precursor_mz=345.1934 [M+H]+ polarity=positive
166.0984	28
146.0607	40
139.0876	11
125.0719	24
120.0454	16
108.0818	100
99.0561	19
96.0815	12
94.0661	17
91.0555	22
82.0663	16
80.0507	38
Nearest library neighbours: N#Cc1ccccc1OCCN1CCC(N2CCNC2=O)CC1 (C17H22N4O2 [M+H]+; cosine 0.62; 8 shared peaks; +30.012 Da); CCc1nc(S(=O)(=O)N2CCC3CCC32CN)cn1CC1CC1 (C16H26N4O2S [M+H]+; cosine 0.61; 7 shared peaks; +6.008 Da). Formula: C18H24N4O3. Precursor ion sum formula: C18H25N4O3+. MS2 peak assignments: 146.0607 C9H8NO+, 108.0818 C7H10N+, 80.0507 C5H6N+. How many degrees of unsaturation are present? 9. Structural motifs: methoxy; tertiary amine; nitrile; urea; benzene ring; piperidine. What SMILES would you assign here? COCCN1C(=O)NC2CN(CCOc3ccccc3C#N)CCC21. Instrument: Bruker timsTOF Pro 2. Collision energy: 60 eV.
